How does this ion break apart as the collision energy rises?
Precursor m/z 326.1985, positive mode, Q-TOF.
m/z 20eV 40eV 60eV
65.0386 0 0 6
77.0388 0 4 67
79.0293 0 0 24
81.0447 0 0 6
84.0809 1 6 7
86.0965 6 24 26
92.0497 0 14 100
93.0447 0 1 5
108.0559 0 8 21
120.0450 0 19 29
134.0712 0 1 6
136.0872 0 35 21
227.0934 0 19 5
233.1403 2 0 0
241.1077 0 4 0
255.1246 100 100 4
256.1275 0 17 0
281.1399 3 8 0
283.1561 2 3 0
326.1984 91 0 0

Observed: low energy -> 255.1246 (C14H15N4O+) base peak; high energy -> 92.0497 (C6H6N+) base peak.
Determine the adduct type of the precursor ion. [M+H]+. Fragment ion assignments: 255.1246 C14H15N4O+, 227.0934 C12H11N4O+, 136.0872 C7H10N3+, 120.0450 C7H6NO+, 108.0559 C5H6N3+, 92.0497 C6H6N+, 86.0965 C5H12N+, 79.0293 C4H3N2+. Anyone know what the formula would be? C18H23N5O. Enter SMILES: n1nc(N2CCCN(CC)CC2)ccc1C(=O)Nc1ccccc1.
